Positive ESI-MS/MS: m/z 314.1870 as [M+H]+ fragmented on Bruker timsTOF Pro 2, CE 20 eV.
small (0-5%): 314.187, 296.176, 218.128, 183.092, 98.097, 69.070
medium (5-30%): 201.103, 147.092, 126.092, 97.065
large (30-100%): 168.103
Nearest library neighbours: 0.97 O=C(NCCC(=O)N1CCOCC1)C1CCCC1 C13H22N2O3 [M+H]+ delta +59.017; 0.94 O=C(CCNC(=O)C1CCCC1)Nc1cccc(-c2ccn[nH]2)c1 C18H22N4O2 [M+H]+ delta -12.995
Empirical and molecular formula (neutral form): C18H23N3O2
Tentative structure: Cc1cc2cc(NC(=O)CCNC(=O)C3CCCC3)ccc2[nH]1
Identity: 3-(cyclopentylformamido)-N-(2-methyl-1H-indol-5-yl)propanamide
